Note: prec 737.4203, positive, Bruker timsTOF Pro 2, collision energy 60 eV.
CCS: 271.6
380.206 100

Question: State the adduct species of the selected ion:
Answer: [2M+Na]+
Question: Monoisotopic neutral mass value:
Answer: 357.2165
Question: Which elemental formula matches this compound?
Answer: C19H27N5O2
